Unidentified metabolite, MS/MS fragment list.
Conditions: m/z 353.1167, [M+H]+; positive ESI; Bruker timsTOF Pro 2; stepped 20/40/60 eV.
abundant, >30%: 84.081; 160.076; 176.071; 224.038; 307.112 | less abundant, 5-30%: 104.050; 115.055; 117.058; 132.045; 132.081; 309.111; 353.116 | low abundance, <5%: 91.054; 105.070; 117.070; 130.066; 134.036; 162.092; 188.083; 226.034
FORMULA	C16H20N2O5S
SMILES	CC1CCC(C(=O)O)N1S(=O)(=O)c1ccc(N2CCCC2=O)cc1
